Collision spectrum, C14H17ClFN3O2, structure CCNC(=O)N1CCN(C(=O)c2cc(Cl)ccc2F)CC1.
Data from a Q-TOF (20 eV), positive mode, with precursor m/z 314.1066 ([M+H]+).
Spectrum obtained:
156.9859/26.1 [C7H3ClFO+]
200.0258/4.3
200.0305/7.6
243.0704/100.0 [C11H13ClFN2O+]
245.0607/3.8
Collision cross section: 168.5
